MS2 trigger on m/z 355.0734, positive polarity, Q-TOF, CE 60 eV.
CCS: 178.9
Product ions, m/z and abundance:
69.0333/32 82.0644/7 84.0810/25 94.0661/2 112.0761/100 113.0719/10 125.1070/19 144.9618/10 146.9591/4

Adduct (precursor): [M+H]+. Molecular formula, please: C15H16Cl2N4O2. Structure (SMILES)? CN(CCN1CCCC1=O)c1nc(-c2cc(Cl)cc(Cl)c2)no1.
